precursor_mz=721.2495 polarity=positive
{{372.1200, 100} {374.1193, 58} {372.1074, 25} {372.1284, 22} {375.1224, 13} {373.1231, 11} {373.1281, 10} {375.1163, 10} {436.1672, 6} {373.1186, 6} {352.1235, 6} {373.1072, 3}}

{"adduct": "[2M+Na]+", "formula": "C16H20ClN5O2", "instrument": "Bruker timsTOF Pro 2", "collision_energy": "20 eV"}
